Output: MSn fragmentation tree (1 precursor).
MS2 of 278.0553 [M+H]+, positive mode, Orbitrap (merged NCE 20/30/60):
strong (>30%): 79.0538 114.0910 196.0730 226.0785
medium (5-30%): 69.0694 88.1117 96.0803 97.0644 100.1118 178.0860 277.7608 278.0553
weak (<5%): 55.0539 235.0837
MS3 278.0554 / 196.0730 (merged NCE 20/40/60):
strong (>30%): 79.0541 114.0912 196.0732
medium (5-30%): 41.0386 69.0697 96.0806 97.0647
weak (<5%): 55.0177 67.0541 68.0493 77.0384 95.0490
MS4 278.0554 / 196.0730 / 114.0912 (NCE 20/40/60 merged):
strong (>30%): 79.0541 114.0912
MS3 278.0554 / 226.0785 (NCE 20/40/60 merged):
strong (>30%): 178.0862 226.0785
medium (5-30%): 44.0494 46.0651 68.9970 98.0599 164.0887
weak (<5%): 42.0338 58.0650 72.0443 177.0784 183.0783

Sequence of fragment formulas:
C6H18NO7P2+, minus H3O3P gives C6H15NO4P+, minus H3O3P gives C6H12NO+
Q: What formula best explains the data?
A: C6H17NO7P2
Q: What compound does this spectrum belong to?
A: Neridronic acid
Q: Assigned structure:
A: NCCCCCC(O)(P(=O)(O)O)P(=O)(O)O
